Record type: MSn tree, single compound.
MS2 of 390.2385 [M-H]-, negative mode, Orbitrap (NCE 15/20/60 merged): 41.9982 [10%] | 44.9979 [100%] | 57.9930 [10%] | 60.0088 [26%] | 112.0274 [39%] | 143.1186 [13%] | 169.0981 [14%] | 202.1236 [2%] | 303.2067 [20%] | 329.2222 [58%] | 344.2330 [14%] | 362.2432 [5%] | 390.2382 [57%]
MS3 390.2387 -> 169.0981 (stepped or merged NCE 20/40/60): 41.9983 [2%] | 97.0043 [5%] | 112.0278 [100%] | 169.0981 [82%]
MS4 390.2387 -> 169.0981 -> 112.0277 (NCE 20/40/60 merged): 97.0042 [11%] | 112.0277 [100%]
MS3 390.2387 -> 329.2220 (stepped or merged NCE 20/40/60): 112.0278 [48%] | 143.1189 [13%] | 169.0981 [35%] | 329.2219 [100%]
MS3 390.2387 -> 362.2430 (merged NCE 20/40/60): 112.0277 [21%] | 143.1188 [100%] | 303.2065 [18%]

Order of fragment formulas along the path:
C21H32N3O4- -(C13H19NO2)-> C8H13N2O2- -(C4H9)-> C4H4N2O2-
C21H32N3O4- -(CH3NO2)-> C20H29N2O2-
C21H32N3O4- -(CO)-> C20H32N3O3-
Question: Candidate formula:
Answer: C21H33N3O4
Question: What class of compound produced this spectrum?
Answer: Hybrid peptides
Question: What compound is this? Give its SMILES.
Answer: CNC(=O)C(NC(=O)C(CCCc1ccccc1)C(C)N(O)C=O)C(C)(C)C
